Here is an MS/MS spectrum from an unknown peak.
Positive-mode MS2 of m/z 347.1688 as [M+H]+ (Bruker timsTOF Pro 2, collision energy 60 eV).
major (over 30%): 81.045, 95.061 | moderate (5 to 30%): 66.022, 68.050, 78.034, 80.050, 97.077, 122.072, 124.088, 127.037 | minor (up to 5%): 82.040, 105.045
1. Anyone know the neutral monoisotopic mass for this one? 346.1605
2. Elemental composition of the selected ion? C18H21F2N4O+
3. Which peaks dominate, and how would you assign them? 80.050 C5H6N+; 78.034 C5H4N+; 68.050 C4H6N+
4. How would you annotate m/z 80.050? C5H6N+
5. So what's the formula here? C18H20F2N4O
6. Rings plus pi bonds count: 10
7. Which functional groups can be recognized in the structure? amide; aniline nitrogen; benzene ring; piperidine; pyrimidine; aryl fluoride
8. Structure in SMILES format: CNc1nc(C)cc(C(=O)N2CCC(c3ccc(F)c(F)c3)CC2)n1
9. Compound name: 4-[4-(3,4-difluorophenyl)piperidine-1-carbonyl]-N,6-dimethylpyrimidin-2-amine
